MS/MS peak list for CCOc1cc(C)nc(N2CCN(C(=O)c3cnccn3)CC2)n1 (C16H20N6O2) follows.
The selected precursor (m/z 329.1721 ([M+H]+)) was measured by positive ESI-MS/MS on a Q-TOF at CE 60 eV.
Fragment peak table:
m/z (Th),intensity,ion
79.0298,999,C4H3N2+
106.0406,669,C5H4N3+
152.0824,329,C7H10N3O+
109.0402,257,C5H5N2O+
150.0666,243,C7H8N3O+
107.0244,167,C5H3N2O+
84.0452,152,C4H6NO+
176.0826,97,C9H10N3O+
110.0608,61,
86.0719,48,
135.0559,46,C7H7N2O+
146.0719,37,C8H8N3+
